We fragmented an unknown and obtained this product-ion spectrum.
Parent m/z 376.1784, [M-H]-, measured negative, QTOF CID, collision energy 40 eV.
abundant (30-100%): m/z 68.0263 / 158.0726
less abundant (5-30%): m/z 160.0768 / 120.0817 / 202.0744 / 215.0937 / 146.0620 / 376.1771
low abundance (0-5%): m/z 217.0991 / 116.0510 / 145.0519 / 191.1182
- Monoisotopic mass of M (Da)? 377.1852
- Formula, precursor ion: C21H22N5O2-
- Which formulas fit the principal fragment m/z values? 217.0991 C12H13N2O2-, 215.0937 C11H11N4O-, 160.0768 C10H10NO-, 158.0726 C9H8N3-, 146.0620 C9H8NO-, 120.0817 C8H10N-, 68.0263 C2H2N3-
- Which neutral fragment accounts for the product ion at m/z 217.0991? C9H9N3
- Molecular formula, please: C21H23N5O2
- Rings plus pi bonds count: 13
- functional_groups: amide, benzene ring
- Output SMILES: Cc1cccc(NC(=O)CN(C)C(=O)c2ccc(Cn3cncn3)cc2)c1C
- Exam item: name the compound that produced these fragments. N-(2,3-dimethylphenyl)-2-(N-methyl-1-{4-[(1H-1,2,4-triazol-1-yl)methyl]phenyl}formamido)acetamide
